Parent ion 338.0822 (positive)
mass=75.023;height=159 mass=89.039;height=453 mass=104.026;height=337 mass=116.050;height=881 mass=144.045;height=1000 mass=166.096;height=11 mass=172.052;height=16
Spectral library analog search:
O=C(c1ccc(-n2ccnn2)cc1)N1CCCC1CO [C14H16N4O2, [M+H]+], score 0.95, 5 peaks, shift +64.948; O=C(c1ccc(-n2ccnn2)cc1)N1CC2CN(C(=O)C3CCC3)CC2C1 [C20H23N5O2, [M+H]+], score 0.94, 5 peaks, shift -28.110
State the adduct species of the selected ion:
[M+H]+
Elemental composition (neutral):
C15H11N7OS
Give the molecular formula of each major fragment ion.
89.039 C7H5+; 75.023 C6H3+
The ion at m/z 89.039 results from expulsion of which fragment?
C8H7N7OS
Candidate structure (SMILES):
O=C(Nc1nnc(-c2cccs2)[nH]1)c1ccc(-n2ccnn2)cc1
Which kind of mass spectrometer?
Bruker timsTOF Pro 2
Collision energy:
40 eV
Collision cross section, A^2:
183.6
